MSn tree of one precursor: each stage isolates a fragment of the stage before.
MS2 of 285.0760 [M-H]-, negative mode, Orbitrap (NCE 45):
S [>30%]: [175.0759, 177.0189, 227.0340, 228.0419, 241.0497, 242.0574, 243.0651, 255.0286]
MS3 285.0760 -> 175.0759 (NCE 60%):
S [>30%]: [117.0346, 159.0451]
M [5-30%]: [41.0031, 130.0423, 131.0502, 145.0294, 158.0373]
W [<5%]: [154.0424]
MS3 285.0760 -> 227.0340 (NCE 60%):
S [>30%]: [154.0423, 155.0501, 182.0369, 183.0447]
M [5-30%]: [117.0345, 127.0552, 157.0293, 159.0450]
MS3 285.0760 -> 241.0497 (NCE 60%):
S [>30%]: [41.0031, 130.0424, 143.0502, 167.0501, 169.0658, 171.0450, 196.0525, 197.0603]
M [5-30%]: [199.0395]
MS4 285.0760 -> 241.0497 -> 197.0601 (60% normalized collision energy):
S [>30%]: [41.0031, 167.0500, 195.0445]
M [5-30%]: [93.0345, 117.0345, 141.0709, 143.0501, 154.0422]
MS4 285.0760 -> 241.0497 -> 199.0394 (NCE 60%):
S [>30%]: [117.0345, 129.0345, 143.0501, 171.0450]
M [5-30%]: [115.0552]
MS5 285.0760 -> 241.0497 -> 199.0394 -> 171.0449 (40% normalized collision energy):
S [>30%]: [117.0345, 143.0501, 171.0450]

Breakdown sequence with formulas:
C16H13O5- -(C3H6O)-> C13H7O4-
C16H13O5- -(C2H4O)-> C14H9O4- -(CO2)-> C13H9O2-
C16H13O5- -(C2H4O)-> C14H9O4- -(C2H2O)-> C12H7O3- -(CO)-> C11H7O2-
Formula: C16H14O5
Np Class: Shikimates and Phenylpropanoids > Flavonoids > Neoflavonoids
Name: (4R)-5,7-dihydroxy-4-(4-methoxyphenyl)-3,4-dihydro-2H-1-benzopyran-2-one
Smiles: COc1ccc(C2CC(=O)Oc3cc(O)cc(O)c32)cc1
